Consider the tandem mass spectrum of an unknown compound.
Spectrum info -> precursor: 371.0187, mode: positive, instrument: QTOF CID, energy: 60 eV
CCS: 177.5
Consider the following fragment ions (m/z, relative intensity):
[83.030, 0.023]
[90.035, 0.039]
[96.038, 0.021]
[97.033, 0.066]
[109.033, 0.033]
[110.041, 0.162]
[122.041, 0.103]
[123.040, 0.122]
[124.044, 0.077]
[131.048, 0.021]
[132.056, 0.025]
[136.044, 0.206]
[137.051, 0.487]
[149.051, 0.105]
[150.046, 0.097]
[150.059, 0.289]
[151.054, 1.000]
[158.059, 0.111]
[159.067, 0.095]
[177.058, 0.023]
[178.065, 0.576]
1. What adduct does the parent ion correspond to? [M+H]+
2. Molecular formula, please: C14H9ClF2N4O2S
3. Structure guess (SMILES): O=S(=O)(Nc1cc(-c2nc[nH]n2)ccc1F)c1c(F)cccc1Cl
4. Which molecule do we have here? 2-chloro-6-fluoro-N-[2-fluoro-5-(1H-1,2,4-triazol-3-yl)phenyl]benzene-1-sulfonamide
